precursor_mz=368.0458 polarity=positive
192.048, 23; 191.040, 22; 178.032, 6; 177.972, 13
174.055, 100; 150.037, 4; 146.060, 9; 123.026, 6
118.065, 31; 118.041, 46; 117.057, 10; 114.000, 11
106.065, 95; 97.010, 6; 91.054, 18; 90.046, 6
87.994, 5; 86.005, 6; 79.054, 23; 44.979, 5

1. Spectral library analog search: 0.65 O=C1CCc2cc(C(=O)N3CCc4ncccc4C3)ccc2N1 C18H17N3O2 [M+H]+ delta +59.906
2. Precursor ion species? [M+H]+
3. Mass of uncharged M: 367.0394
4. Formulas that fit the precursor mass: C15H14ClN3O4S (-2.3 ppm), C19H5F4N3O (+4.5 ppm), C15H12Cl2FN5O (-4.8 ppm); 75 CHNOPSFCl formulas within 5 ppm
5. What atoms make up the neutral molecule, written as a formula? C15H14ClN3O4S
6. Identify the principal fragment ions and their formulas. 174.055 C10H8NO2+; 118.065 C8H8N+; 106.065 C7H8N+
7. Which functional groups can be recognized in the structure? carboxylic acid; amide; lactam; primary amine; thioether; benzene ring
8. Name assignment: cefaclor
9. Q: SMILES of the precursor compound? NC(C(=O)NC1C(=O)N2C(C(=O)O)=C(Cl)CSC12)c1ccccc1
10. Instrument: Orbitrap ID-X
11. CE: stepped or merged NCE 15/20/60
